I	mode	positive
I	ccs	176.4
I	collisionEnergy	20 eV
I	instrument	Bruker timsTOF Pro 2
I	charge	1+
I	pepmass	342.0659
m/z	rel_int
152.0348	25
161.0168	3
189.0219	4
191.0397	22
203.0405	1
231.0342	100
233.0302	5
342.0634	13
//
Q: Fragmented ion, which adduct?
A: [M+H]+
Q: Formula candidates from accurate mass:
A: C15H11N5O3S (+1.1 ppm), C7H12F5N5O3S (+1.5 ppm), C10H20ClF3NO2PS (-2.0 ppm), C8H11F3N7O3P (-7.9 ppm), C13H16ClF3NO2P (+7.9 ppm); 104 CHNOPSFCl formulas within 10 ppm
Q: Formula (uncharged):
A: C15H11N5O3S
Q: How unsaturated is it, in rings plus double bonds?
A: 13
Q: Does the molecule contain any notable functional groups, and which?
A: amide, imide, thioether, benzene ring, furan, imidazole
Q: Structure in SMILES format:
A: O=C(CSc1n[nH]c2nc3ccccc3n12)NC(=O)c1ccco1
